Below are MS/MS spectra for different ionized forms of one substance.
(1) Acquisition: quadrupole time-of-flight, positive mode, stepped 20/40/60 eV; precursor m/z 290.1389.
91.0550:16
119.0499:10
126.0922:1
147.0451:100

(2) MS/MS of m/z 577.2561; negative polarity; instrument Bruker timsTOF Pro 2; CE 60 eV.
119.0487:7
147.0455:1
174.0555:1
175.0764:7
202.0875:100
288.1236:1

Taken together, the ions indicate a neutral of 289.1316 from 290.1389 as [M+H]+; 289.1317 from 577.2561 as [2M-H]-.
Q: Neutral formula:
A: C16H19NO4
Q: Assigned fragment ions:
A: from the [2M-H]- precursor, 202.0875 C12H12NO2-, 119.0487 C8H7O-
Q: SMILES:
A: CC(CN(C(=O)c1ccc2c(c1)CCO2)C1CC1)C(=O)O
